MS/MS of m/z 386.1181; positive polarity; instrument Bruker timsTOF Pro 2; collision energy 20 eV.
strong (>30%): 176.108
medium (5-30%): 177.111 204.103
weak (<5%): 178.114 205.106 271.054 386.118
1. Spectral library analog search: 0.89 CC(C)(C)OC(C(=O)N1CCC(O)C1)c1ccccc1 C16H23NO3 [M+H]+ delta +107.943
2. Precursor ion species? [M+H]+
3. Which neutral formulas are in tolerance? C19H19N3O4S (+3.1 ppm), C14H19F4N3O3S (+6.5 ppm), C11H17F6N3O5 (+9.3 ppm); 136 CHNOPSFCl formulas within 10 ppm
4. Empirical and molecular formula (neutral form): C19H19N3O4S
5. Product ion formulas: 204.103 C12H14NO2+; 176.108 C11H14NO+
6. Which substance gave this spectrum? 3-cyano-N-[2-(morpholin-4-yl)-2-oxo-1-phenylethyl]benzene-1-sulfonamide
7. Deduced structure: N#Cc1cccc(S(=O)(=O)NC(C(=O)N2CCOCC2)c2ccccc2)c1
